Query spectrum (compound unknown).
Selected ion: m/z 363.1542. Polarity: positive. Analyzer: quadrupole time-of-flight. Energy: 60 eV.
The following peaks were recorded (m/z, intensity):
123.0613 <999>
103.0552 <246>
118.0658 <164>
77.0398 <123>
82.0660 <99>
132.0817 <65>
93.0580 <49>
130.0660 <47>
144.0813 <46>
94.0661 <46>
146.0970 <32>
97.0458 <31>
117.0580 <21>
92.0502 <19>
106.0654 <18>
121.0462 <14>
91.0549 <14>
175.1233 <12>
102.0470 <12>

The [M+H]+ assignment implies a neutral mass of 363.1542 - 1.0073 = 362.1469 Da.
94 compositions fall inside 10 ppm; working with C19H23FN2O2S (+1.4 ppm; RDBE 9).
Here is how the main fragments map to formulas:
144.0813 C10H10N+, loss of C9H14FNO2S
123.0613 C8H8F+, loss of C11H16N2O2S
97.0458 C6H6F+, loss of C13H18N2O2S
82.0660 C5H8N+, loss of C14H16FNO2S
Fragments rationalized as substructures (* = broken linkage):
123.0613 *Cc1ccc(C)cc1F
97.0458 *c1ccc(*)c(F)c1
82.0660 *C1CCN(*)CC1
So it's O=S(=O)(Cc1ccc(C)cc1F)N1CCC(Cc2cccnc2)CC1, which fits C19H23FN2O2S.
